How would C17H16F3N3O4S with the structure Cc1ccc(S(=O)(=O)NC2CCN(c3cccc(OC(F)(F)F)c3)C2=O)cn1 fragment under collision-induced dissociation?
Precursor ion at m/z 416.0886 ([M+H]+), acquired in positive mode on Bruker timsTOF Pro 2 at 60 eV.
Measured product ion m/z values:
# TALL
92.050 [C6H6N+] 93.057 [C6H7N+] 190.048 [C8H7F3NO+]
# MEDIUM
65.039 [C5H5+] 78.034 [C5H4N+] 108.045 112.022 [C5H6NS+] 130.066 [C9H8N+] 140.017 [C6H6NOS+] 162.029 177.040 188.034 202.048 [C9H7F3NO+] 214.048 [C10H7F3NO+]
# SHORT
77.039 85.011 95.030 138.037 146.060 [C9H8NO+] 199.054 [C8H11N2O2S+]
CCS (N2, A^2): 185.9
